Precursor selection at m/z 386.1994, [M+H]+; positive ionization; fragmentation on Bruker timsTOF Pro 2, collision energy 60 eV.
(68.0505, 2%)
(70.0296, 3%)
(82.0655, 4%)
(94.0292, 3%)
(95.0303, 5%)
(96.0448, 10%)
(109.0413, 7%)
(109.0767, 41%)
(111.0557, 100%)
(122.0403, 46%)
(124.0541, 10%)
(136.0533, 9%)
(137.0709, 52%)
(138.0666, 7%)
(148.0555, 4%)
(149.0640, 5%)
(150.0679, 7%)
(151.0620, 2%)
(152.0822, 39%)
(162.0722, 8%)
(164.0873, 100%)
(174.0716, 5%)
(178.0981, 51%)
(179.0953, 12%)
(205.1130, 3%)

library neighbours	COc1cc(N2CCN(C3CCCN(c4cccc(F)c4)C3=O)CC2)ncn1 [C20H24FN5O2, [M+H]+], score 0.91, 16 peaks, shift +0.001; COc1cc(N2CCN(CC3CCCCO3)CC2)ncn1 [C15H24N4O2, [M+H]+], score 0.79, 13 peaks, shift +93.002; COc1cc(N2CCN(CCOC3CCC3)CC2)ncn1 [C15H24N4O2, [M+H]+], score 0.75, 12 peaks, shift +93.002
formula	C20H24FN5O2
precursor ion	C20H25FN5O2+
fragments	164.0873 C10H11FN+, 152.0822 C7H10N3O+, 137.0709 C7H9N2O+, 122.0403 C7H5FN+, 111.0557 C5H7N2O+
name	1-(2-fluorophenyl)-3-[4-(6-methoxypyrimidin-4-yl)piperazin-1-yl]piperidin-2-one
smiles	COc1cc(N2CCN(C3CCCN(c4ccccc4F)C3=O)CC2)ncn1
